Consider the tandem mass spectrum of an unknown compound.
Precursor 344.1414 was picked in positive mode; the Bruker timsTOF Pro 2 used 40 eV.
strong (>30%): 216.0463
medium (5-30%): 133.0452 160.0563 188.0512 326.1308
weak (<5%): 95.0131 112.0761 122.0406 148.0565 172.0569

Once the [M+H]+ adduct is accounted for, M = 344.1414 - 1.0073 = 343.1341 Da.
Taking C18H18FN3O3 from the 60 candidates at 10 ppm (+2.6 ppm error, RDBE 11).
Fragment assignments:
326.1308 C18H17FN3O2+, loss of water (H2O)
216.0463 C12H7FNO2+, loss of C6H12N2O
188.0512 C11H7FNO+, loss of C7H12N2O2
160.0563 C10H7FN+, loss of C8H12N2O3
These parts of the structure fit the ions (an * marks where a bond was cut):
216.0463 *C(=O)c1ccc(Oc2ccc(F)cc2)nc1
188.0512 *c1ccc(Oc2ccc(F)cc2)nc1
Annotation: O=C1CCCC(CNC(=O)c2ccc(Oc3ccc(F)cc3)nc2)N1, C18H18FN3O3
